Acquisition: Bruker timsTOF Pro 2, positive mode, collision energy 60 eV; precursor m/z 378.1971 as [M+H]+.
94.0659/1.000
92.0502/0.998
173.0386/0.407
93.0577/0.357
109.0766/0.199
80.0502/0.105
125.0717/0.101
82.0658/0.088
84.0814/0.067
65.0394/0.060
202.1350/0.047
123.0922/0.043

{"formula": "C18H27N5O2S", "smiles": "Cc1nn(C)c(C)c1S(=O)(=O)N1CCC(CN(C)Cc2cccnc2)C1"}
